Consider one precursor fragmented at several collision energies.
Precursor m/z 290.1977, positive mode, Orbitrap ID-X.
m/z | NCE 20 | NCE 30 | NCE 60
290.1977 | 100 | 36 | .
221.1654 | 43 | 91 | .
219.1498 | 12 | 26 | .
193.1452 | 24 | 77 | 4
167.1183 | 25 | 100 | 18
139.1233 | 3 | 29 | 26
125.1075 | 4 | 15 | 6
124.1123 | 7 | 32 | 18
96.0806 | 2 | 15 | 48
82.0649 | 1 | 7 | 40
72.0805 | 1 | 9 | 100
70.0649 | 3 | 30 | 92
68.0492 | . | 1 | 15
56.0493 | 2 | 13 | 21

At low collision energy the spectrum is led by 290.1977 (C15H24N5O+); at high energy, 72.0805 (C4H10N+) takes over.
{"adduct": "[M+H]+", "fragments": "221.1654 C13H21N2O+, 219.1498 C13H19N2O+, 193.1452 C10H17N4+, 167.1183 C9H15N2O+, 139.1233 C8H15N2+, 125.1075 C7H13N2+, 124.1123 C8H14N+, 96.0806 C6H10N+", "formula": "C15H23N5O", "smiles": "O=C1C(N2CCCC(Cn3ccnn3)C2)CCN1C1CC1"}
